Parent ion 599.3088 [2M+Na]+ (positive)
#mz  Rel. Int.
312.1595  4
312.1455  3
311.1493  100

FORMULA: C15H20N4O2
RDBE: 8
INSTRUMENT: Bruker timsTOF Pro 2
COLLISION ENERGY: 40 eV
CCS: 250.0
